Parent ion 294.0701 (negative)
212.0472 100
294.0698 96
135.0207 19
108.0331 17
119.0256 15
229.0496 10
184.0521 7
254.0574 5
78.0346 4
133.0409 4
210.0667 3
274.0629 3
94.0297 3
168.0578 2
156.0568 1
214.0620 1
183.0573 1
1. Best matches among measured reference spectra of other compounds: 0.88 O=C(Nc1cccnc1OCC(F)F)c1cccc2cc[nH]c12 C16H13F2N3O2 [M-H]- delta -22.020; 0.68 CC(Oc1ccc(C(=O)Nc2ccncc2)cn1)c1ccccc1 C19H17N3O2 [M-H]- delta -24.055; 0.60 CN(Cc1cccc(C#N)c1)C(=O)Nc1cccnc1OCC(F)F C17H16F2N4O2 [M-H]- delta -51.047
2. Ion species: [M-H]-
3. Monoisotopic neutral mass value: 295.0768
4. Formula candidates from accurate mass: C8H17N5O3S2 (+0.3 ppm), C13H11F2N3O3 (+1.8 ppm), C10H18ClF4NS (-3.7 ppm), C13H14FN3O2S (-5.8 ppm), C13H14ClF4N (+7.7 ppm); 42 CHNOPSFCl formulas within 10 ppm
5. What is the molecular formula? C13H11F2N3O3
6. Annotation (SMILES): O=C(Nc1cccnc1OCC(F)F)c1ncccc1O
7. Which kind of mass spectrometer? Bruker timsTOF Pro 2
8. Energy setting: 20/40/60 eV combined
9. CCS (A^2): 160.5
